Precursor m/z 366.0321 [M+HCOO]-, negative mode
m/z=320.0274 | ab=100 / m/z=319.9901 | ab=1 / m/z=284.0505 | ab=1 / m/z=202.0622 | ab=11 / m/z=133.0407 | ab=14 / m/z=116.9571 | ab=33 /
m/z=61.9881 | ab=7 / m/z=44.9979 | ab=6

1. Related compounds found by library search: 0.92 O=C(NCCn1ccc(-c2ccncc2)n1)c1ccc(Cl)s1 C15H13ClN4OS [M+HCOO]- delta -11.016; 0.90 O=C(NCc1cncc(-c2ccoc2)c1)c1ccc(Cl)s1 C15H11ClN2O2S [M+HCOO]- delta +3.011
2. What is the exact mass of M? 321.0339
3. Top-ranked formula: C14H12ClN3O2S
4. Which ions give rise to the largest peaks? 320.0274 C14H11ClN3O2S-; 202.0622 C10H8N3O2-; 133.0407 C7H5N2O-; 116.9571 C4H2ClS-
5. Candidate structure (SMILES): O=C(NCCn1cc(-c2ccoc2)cn1)c1ccc(Cl)s1
6. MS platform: Orbitrap ID-X
7. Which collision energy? NCE 20%
